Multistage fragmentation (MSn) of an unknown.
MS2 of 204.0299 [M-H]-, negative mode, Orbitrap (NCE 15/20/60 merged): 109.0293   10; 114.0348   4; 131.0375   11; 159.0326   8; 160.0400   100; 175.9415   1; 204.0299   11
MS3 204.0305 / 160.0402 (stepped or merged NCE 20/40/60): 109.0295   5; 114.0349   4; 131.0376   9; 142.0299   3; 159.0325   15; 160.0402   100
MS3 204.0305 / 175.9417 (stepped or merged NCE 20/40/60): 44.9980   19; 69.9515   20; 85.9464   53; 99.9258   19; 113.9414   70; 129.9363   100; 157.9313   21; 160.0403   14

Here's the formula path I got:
C10H6NO4-, minus CO2 gives C9H6NO2-
Question: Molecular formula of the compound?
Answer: C10H7NO4
Question: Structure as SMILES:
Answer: N#CC(=Cc1ccc(O)c(O)c1)C(=O)O
